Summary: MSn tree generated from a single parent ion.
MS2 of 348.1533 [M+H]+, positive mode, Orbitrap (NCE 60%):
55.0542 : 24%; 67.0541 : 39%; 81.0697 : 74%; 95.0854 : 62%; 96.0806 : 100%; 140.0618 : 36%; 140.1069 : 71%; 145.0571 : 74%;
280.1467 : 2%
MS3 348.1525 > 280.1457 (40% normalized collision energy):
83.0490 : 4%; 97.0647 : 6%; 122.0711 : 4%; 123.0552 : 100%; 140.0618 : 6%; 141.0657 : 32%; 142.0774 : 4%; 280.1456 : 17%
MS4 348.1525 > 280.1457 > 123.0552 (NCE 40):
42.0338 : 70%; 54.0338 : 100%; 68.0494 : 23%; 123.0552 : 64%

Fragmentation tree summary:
C15H21F3N3O3+ -(CH2F2O)-> C14H19FN3O2+ -(C8H12FNO)-> C6H7N2O+
{"formula": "C15H20F3N3O3", "smiles": "Cn1cc(CC(=O)N2CCCC(CCC(=O)O)C2)c(C(F)(F)F)n1"}
